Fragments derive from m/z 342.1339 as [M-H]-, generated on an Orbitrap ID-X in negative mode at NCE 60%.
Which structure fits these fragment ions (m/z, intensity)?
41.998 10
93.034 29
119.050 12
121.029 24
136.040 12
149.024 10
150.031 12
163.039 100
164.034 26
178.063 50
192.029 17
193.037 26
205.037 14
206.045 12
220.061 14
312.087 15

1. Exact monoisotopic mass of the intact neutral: 343.1420
2. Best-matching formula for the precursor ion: C19H20NO5-
3. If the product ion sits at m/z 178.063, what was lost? C9H10NO2
4. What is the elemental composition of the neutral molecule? C19H21NO5
5. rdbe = 10
6. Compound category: Phenylpropanoids and polyketides > Cinnamic acids and derivatives
7. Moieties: amide, phenol, methoxy, benzene ring
8. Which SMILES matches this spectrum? COc1cc(C=CC(=O)NCCc2ccc(O)cc2)cc(OC)c1O
9. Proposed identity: N-Trans-Sinapoyltyramine
